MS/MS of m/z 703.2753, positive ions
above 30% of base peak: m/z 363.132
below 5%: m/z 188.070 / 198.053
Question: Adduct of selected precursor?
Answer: [2M+Na]+
Question: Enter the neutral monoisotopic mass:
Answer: 340.1423
Question: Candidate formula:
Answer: C19H20N2O4
Question: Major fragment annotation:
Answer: 363.132 C19H20N2NaO4+, 188.070 C11H10NO2+
Question: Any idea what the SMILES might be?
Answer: CN(Cc1ccc2c(c1)OCO2)C(=O)NCC1Cc2ccccc2O1
Question: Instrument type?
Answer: Bruker timsTOF Pro 2
Question: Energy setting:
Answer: 60 eV
Question: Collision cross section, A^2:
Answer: 251.7
